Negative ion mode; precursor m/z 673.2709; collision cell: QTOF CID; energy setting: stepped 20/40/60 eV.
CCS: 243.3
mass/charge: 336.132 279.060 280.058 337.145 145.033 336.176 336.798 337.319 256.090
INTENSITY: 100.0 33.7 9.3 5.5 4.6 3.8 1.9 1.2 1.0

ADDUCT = [2M-H]-
FORMULA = C17H18F3N3O
FRAGMENTS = 336.132 C17H17F3N3O-
SMILES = FC(F)(F)c1cccc(C(NC(=O)c2cncnc2)C(C)(C)C)c1
